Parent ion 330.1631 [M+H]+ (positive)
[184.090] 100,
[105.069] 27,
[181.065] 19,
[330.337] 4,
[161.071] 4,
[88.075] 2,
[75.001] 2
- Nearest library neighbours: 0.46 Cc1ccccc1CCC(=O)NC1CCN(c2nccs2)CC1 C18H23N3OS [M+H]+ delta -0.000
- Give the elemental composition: C18H23N3OS
- Which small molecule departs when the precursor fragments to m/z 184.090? C10H10O
- Identify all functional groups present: amide; benzene ring
- Top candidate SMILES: CC(CC(=O)Nc1nnc(C2CCCCC2)s1)c1ccccc1
- MS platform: Orbitrap ID-X
- Energy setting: NCE 45%
